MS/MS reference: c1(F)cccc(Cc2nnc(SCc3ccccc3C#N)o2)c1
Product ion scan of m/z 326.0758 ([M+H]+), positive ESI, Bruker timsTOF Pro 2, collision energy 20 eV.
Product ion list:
116.050/1.00 [C8H6N+]
224.087/0.02
249.082/0.02
266.109/0.07
326.076/0.27 [C17H13FN3OS+]
